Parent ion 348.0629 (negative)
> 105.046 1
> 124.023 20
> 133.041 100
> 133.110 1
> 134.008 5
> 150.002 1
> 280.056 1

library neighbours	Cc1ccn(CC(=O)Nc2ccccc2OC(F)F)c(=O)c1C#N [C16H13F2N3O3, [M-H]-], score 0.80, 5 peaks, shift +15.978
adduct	[M-H]-
candidate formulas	C11H16F4NO5P (-0.1 ppm), C16H13F2N3O2S (+1.5 ppm), C11H19F3NO4PS (-6.5 ppm), C13H9F2N7O3 (-9.5 ppm); 106 CHNOPSFCl formulas within 10 ppm
formula	C16H13F2N3O2S
fragments	133.041 C7H5N2O-
rdbe	11
smiles	c1cn(CC(=O)Nc2ccccc2SC(F)F)c(=O)c(C#N)c1C
instrument	Bruker timsTOF Pro 2
collision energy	40 eV
ccs	176.2
